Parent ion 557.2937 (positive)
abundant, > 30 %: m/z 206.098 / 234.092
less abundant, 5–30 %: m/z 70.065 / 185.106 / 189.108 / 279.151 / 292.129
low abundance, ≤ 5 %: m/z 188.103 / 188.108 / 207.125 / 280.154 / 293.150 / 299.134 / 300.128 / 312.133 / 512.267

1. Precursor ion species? [2M+H]+
2. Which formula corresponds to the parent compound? C15H19FN2O2
3. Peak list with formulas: 279.151 C15H20FN2O2+; 234.092 C13H13FNO2+; 206.098 C12H13FNO+; 185.106 C12H13N2+; 70.065 C4H8N+
4. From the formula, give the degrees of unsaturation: 7
5. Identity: 1-[2-(2-fluorophenyl)acetyl]-N,N-dimethylpyrrolidine-2-carboxamide
6. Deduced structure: CN(C)C(=O)C1CCCN1C(=O)Cc1ccccc1F
7. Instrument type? Bruker timsTOF Pro 2
8. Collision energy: 40 eV
9. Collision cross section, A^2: 224.6
